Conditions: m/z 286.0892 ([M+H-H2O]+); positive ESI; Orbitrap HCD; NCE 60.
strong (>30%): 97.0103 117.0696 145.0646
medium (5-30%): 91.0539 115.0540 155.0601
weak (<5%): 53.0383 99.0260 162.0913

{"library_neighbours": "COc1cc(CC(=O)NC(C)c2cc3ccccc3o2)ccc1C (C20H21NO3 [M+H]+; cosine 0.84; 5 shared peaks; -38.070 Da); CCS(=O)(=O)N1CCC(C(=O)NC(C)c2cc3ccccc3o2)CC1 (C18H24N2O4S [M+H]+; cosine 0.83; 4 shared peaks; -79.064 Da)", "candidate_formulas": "C16H17NO3S (-1.4 ppm), C10H16F3NO6 (-1.6 ppm), C10H23Cl2N3OS (-4.6 ppm); 24 CHNOPSFCl formulas within 5 ppm", "formula": "C16H17NO3S", "fragments": "145.0646 C10H9O+, 117.0696 C9H9+, 97.0103 C5H5S+", "smiles": "O=C(Cc1cccs1)NCC1(O)CCOc2ccccc21"}
